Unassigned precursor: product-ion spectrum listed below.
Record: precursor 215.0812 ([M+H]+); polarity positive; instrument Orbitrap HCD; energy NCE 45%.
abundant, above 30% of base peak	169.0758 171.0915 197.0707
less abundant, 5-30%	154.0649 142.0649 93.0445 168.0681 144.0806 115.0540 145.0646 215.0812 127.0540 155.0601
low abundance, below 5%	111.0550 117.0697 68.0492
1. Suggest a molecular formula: C12H10N2O2
2. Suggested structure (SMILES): c1ccccc1-c1nccc(C(=O)O)c1N
